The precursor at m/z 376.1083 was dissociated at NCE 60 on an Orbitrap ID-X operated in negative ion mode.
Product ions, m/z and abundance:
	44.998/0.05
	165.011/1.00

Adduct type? [M+HCOO]-. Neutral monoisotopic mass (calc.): 331.1103. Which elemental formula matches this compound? C15H17N5O2S.
